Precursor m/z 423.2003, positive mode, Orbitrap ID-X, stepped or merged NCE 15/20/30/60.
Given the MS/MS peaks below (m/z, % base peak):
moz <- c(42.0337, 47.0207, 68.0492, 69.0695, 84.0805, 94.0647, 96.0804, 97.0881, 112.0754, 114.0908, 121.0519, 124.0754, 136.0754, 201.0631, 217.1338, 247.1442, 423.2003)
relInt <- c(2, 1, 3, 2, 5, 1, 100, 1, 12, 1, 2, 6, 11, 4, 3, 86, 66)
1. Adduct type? [M+H]+
2. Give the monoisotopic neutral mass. 422.1930
3. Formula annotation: C21H25F3N4O2
4. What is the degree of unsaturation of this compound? 10
5. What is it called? N-(2-methoxyphenyl)-2-(3-{methyl[3-(trifluoromethyl)pyridin-2-yl]amino}piperidin-1-yl)acetamide
6. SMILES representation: COc1ccccc1NC(=O)CN1CCCC(N(C)c2ncccc2C(F)(F)F)C1
